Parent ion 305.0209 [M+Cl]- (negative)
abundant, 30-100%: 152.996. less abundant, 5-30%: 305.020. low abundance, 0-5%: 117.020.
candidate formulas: C10H19ClO2S2 (0.0 ppm), C9H19O3PS2 (+0.7 ppm), C10H11ClN4O3 (-1.7 ppm); 21 CHNOPSFCl formulas within 5 ppm
formula: C10H11ClN4O3
fragments: 152.996 C5H2ClN4-; 117.020 C5HN4-
groups: alcohol; imidazole; pyrimidine; aryl chloride
smiles: OCC1OC(n2cnc3c(Cl)ncnc32)CC1O
instrument: Orbitrap ID-X
collision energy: merged NCE 15/20/60
